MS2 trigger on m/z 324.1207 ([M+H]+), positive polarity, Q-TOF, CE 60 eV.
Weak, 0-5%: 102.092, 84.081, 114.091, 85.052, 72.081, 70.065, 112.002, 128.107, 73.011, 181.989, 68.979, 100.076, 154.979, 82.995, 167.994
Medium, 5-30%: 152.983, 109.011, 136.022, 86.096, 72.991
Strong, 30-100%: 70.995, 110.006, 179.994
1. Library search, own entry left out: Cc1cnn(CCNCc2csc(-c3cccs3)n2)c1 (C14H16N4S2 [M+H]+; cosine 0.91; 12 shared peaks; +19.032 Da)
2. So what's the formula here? C15H21N3OS2
3. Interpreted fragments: 179.994 C8H6NS2+; 136.022 C7H6NS+; 114.091 C6H12NO+; 110.006 C5H4NS+; 102.092 C5H12NO+; 86.096 C5H12N+; 85.052 C4H7NO+; 84.081 C5H10N+
4. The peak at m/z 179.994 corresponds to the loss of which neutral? C7H16N2O
5. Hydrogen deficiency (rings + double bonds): 7
6. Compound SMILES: C1COC(CNCc2csc(-c3cccs3)n2)CN1CC
